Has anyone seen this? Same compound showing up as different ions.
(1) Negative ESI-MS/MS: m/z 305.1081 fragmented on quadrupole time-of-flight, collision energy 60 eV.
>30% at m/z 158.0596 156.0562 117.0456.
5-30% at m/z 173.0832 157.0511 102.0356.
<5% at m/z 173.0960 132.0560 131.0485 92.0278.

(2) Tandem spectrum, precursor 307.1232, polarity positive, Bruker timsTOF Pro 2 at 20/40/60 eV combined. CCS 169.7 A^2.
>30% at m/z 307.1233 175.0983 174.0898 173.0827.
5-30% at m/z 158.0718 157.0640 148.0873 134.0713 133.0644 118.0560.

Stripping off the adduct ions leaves 306.1154 from 305.1081 as [M-H]-; 306.1159 from 307.1232 as [M+H]+.
FORMULA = C14H18N4O2S
FRAGMENTS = from the [M-H]- precursor, 173.0832 C9H9N4-, 157.0511 C8H5N4-, 156.0562 C9H6N3-
SMILES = Cn1cnnc1-c1ccccc1NS(=O)(=O)CC1CCC1
